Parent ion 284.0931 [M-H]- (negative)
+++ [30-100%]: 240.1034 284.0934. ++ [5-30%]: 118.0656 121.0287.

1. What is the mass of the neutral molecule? 285.1001
2. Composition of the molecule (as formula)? C16H15NO4
3. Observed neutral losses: CO2 (carbon dioxide) to 240.1034
4. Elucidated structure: c1cc2c(cc1C(=O)O)CCN2C(=O)c1ccc(CC)o1
5. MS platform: Bruker timsTOF Pro 2
6. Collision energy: 20 eV
7. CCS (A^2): 176.8
